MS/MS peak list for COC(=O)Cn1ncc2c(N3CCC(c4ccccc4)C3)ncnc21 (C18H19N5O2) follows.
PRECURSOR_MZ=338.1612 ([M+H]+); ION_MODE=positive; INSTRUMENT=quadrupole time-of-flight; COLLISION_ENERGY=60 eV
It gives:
Tall: 220.0838,163.0624,160.0627,91.0552,131.0360,133.0516 | Medium: 116.0627,232.0842,115.0552,148.0386,129.0706,172.0630
